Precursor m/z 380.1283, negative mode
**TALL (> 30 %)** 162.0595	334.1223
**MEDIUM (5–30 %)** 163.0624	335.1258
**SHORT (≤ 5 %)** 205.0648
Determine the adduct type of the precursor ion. [M+HCOO]-. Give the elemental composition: C16H21N3O3S. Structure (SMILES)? N#Cc1cccc(CCNC(=O)N2CCS(=O)(=O)CCC2C)c1. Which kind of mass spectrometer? Bruker timsTOF Pro 2. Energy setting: 20 eV. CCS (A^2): 195.6.
